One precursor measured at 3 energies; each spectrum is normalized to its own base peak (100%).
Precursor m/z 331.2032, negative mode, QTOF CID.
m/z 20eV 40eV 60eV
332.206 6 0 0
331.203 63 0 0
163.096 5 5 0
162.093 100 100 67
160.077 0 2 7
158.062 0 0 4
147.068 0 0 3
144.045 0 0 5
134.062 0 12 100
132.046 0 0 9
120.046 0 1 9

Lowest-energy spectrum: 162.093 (C10H12NO-) on top. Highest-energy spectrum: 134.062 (C8H8NO-) on top.
1. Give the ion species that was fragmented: [M-H]-
2. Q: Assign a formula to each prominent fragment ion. 162.093 C10H12NO-; 134.062 C8H8NO-
3. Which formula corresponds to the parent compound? C19H28N2O3
4. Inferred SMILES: CC1CCN(C(=O)CCCCN2CCOCC2)c2c(O)cccc21
